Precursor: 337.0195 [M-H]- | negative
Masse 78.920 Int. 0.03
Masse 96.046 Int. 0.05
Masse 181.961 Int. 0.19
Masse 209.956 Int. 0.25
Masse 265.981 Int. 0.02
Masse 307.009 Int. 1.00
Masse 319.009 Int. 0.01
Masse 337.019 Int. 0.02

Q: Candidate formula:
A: C14H15BrN2O3
Q: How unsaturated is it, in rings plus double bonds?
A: 8
Q: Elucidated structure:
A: Cc1nc(C)c(C(=O)NC(CO)c2ccc(Br)cc2)o1
Q: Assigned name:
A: N-[1-(4-bromophenyl)-2-hydroxyethyl]-2,4-dimethyl-1,3-oxazole-5-carboxamide
Q: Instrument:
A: Bruker timsTOF Pro 2
Q: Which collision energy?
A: 20 eV
Q: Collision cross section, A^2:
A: 174.8
